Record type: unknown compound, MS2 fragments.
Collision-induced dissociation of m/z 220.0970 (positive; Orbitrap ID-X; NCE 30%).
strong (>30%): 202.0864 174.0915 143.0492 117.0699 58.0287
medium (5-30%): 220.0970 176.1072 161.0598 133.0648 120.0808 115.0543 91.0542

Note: [M+H]+ assumed; M = 220.0970 - 1.0073 = 219.0897 Da.
Searched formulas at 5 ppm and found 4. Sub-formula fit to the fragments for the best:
C12H13NO3 +0.8 ppm, 100%
C10H15F2NS +1.8 ppm, 6%
C9H14FNO4 -4.4 ppm, 14%
C7H14ClN5O +4.7 ppm, 14%
C9H14FNO4 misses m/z 143.0492; C12H13NO3 gets it as C10H7O+.
Of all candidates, C12H13NO3 explains the product ions best (+0.8 ppm, RDBE 7).
Consistent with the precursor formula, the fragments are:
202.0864 C12H12NO2+, loss of water (H2O)
176.1072 C11H14NO+, loss of carbon dioxide (CO2)
174.0915 C11H12NO+, loss of formic acid (or H2O + CO) (CH2O2)
143.0492 C10H7O+, loss of C2H7NO2
120.0808 C8H10N+, loss of C4H4O3
117.0699 C9H9+, loss of C3H5NO3
115.0543 C9H7+, loss of C3H7NO3
91.0542 C7H7+, loss of C5H7NO3; benzyl/tropylium
58.0287 C2H4NO+, loss of C10H10O2
Structural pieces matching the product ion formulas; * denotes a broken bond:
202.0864 *C(=O)C1CC(=O)N(C)C1c1ccccc1
176.1072 *C1CC(=O)N(C)C1c1ccccc1
174.0915 *C1CC(=O)N(C)C1c1ccccc1
120.0808 *C(c1ccccc1)N(*)C
Best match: CN1C(=O)CC(C(=O)O)C1c1ccccc1 [C12H13NO3]
